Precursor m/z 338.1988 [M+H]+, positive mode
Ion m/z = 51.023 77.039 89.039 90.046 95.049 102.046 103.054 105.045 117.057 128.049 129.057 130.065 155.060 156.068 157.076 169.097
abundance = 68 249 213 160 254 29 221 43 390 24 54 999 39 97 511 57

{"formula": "C19H23N5O", "diagnostic_ions": "77.039 = phenyl", "groups": "alcohol; secondary amine; benzene ring; pyrazole", "smiles": "OC1CC(Cn2cccn2)CC1NCc1ccnn1-c1ccccc1", "instrument": "Orbitrap ID-X, MSn scans merged into one pseudo-MS2", "collision_energy": "stepped or merged NCE 20/30/40/60"}
